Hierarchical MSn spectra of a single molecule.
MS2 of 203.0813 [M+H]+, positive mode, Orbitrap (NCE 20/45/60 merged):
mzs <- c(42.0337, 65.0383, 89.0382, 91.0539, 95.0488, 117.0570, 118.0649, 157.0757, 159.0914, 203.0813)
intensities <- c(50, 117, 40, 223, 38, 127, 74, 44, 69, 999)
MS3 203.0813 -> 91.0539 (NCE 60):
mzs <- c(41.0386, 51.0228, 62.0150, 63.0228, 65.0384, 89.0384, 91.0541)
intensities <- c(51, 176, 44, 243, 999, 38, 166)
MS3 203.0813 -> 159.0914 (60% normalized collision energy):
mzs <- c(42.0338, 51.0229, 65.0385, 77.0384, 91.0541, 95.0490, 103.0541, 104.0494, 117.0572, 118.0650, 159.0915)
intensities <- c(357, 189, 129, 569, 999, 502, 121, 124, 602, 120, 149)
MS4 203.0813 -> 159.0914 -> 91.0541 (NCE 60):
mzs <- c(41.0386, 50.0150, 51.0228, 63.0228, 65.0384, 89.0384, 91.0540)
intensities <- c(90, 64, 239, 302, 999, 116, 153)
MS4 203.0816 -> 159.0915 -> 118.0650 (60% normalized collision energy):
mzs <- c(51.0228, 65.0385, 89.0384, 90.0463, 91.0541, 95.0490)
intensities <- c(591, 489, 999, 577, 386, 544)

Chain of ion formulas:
C11H11N2O2+ -(CO2)-> C10H11N2+ -(C2H3N)-> C8H8N+
Formula	C11H10N2O2
Smiles	Cc1ccn(-c2cccc(C(=O)O)c2)n1
